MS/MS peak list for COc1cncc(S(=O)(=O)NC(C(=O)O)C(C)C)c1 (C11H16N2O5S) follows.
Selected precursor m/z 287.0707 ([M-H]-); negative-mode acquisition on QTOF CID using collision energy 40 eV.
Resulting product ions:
moz <- c(79.981, 93.022, 108.033, 108.046, 109.017, 123.056, 172.001, 187.018)
i <- c(3, 57, 16, 100, 4, 7, 49, 55)
ion <- c("H2NO2S-", "C5H3NO-", NA, "C6H6NO-", NA, NA, NA, "C6H7N2O3S-")
CCS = 157.7
